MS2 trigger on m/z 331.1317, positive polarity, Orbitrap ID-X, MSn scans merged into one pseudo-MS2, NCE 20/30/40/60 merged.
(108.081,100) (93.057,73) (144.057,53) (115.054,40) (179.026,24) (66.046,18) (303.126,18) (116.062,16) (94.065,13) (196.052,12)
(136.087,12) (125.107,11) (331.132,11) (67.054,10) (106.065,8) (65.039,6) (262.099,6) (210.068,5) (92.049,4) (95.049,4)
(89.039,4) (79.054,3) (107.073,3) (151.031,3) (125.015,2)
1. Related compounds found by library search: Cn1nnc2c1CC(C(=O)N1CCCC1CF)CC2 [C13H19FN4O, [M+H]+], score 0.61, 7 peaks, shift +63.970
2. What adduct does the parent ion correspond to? [M+H]+
3. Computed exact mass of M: 330.1247
4. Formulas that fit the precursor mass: C17H19ClN4O (-1.0 ppm), C11H20F2N2O7 (+1.7 ppm), C14H19F5O3 (-3.1 ppm), C14H25ClF2O2S (+3.8 ppm); 30 CHNOPSFCl formulas within 5 ppm
5. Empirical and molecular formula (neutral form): C17H19ClN4O
6. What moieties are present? amide, benzene ring, aryl chloride
7. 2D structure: Cn1nnc2c1CCC(NC(=O)C1CC1c1ccc(Cl)cc1)C2
